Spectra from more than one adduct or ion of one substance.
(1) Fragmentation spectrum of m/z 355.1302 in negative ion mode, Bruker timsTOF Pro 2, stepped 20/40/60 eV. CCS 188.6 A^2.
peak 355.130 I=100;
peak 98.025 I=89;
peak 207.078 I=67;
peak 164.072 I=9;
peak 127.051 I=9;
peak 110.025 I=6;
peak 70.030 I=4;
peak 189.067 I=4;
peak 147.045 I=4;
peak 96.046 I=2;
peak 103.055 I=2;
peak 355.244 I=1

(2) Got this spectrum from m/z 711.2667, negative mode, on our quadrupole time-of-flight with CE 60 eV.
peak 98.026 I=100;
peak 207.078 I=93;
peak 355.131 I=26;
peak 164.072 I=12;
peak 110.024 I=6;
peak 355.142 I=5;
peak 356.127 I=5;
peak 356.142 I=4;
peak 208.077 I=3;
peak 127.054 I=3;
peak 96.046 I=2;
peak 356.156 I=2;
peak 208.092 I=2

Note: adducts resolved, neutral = 356.1375 from 355.1302 as [M-H]-; 356.1370 from 711.2667 as [2M-H]-.
Question: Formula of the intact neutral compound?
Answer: C19H20N2O5
Question: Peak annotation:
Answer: from the [M-H]- precursor, 207.078 C10H11N2O3-; 164.072 C9H10NO2-; 127.051 C5H7N2O2-; 110.025 C5H4NO2-; 98.025 C4H4NO2-
Question: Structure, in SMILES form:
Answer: O=C(O)CC(NC(=O)C1CC(=O)N(Cc2ccco2)C1)c1ccccc1
